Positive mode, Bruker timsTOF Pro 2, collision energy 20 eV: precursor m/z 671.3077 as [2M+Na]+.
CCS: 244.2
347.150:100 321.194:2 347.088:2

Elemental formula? C18H20N4O2.
